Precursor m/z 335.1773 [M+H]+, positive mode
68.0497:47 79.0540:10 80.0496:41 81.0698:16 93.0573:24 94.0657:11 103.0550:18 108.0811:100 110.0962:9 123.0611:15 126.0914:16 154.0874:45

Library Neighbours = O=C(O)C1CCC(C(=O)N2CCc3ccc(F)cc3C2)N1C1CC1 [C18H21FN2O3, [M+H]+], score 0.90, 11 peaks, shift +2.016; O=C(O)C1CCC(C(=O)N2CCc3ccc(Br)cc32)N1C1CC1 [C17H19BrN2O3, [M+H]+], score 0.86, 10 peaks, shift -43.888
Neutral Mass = 334.1693
Formula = C18H23FN2O3
Fragments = 108.0811 C7H10N+; 93.0573 C6H7N+; 81.0698 C6H9+; 80.0496 C5H6N+; 68.0497 C4H6N+
Smiles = CN(CCc1ccc(F)cc1)C(=O)C1CCC(C(=O)O)N1C1CC1
Instrument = Bruker timsTOF Pro 2
Collision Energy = 60 eV
Ccs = 172.8
